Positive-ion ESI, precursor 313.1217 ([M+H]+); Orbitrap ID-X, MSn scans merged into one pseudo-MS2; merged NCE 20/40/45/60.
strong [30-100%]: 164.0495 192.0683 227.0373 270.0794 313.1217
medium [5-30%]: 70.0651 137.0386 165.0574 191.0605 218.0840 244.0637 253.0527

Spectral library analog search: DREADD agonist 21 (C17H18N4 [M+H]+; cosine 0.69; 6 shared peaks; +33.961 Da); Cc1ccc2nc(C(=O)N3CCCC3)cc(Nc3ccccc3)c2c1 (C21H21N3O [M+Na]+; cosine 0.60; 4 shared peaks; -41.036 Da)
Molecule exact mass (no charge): 312.1142
Formula: C17H17ClN4
Annotate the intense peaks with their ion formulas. 270.0794 C15H13ClN3+; 192.0683 C13H8N2+; 164.0495 C12H6N+
Structure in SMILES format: c1ccc2c(c1)Nc1ccc(Cl)cc1N=C2N1CCNCC1
Name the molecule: N-Desmethylclozapine
